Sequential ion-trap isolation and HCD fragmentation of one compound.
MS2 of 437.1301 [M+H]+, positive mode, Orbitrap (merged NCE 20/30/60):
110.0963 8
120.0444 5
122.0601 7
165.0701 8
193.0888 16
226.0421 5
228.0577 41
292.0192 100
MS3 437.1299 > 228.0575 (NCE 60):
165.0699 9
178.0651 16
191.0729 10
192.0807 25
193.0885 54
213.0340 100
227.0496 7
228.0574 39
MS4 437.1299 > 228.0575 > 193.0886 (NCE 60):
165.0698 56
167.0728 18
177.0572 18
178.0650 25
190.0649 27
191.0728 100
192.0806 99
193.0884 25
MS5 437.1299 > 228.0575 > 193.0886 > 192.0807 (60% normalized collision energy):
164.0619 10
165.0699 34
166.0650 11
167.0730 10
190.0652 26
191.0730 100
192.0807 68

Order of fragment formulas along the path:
C21H26ClN2O4S+ -(C7H15NO4S)-> C14H11ClN+ -(Cl)-> C14H11N+ -(H)-> C14H10N+
Q: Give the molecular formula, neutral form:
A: C21H25ClN2O4S
Q: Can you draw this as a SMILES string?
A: CN1c2ccccc2C(NCCCCCCC(=O)O)c2ccc(Cl)cc2S1(=O)=O
Q: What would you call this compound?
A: Tianeptine
